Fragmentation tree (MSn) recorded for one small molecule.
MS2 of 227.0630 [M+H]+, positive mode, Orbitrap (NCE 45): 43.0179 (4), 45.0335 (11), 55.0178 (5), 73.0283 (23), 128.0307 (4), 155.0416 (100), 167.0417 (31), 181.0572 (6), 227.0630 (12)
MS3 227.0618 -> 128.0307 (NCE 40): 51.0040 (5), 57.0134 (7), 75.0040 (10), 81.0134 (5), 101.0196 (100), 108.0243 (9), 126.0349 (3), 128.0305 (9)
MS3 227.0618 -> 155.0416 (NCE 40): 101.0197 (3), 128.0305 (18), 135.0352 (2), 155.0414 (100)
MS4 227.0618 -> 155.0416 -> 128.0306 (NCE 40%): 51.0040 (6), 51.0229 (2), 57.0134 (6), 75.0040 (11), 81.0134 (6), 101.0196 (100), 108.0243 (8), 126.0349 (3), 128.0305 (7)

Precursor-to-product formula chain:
C10H9F2N2O2+ -(C3H4O2)-> C7H5F2N2+ -(CHN)-> C6H4F2N+
1. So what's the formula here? C10H8F2N2O2
2. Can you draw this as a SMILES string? O=C(O)CCn1cnc2cc(F)c(F)cc21
